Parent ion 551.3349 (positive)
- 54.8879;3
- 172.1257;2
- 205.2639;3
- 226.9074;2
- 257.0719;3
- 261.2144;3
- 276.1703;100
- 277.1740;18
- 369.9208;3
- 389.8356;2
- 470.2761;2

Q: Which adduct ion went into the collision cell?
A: [2M+H]+
Q: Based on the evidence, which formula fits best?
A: C15H21N3O2
Q: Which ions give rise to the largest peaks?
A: 276.1703 C15H22N3O2+
Q: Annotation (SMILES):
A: O=C(NCC1Cc2ccccc2CN1)N1CC(CO)C1
Q: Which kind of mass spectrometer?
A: Bruker timsTOF Pro 2
Q: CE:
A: stepped 20/40/60 eV
Q: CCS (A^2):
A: 277.5
